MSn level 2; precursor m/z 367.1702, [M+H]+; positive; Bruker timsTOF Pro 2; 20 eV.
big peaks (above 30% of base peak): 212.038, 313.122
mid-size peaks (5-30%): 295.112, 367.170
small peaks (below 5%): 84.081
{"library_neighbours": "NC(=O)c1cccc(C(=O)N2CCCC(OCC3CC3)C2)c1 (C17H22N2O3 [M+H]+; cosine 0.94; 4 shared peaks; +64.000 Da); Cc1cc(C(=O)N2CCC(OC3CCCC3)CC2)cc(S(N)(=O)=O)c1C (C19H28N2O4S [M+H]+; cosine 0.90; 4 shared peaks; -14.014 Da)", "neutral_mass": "366.1613", "formula": "C18H26N2O4S", "smiles": "CN(C)S(=O)(=O)c1cccc(C(=O)N2CCCC(OCC3CC3)C2)c1", "name": "3-[3-(cyclopropylmethoxy)piperidine-1-carbonyl]-N,N-dimethylbenzene-1-sulfonamide"}
